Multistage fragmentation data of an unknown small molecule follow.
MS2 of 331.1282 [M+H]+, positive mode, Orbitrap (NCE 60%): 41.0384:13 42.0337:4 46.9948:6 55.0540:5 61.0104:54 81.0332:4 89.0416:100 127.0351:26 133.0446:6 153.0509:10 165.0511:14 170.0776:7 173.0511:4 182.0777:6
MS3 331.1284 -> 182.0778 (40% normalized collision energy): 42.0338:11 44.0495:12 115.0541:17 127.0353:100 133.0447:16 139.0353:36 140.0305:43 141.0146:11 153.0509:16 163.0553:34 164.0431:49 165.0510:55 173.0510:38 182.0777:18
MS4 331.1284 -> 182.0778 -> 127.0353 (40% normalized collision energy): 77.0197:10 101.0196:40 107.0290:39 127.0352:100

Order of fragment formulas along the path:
C15H21F2N2O2S+ -(C5H11NO2S)-> C10H10F2N+ -(C3H5N)-> C7H5F2+
Q: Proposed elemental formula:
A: C15H20F2N2O2S
Q: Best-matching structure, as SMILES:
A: CSCC(C)NC(=O)NC1CCOC1c1ccc(F)c(F)c1
